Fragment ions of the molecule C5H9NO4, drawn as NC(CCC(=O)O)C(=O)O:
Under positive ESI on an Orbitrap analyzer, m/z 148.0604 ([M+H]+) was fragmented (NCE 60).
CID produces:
41.0385	18	C3H5+
56.0494	100	C3H6N+
84.0442	94	C4H6NO+
85.0282	2	C4H5O2+
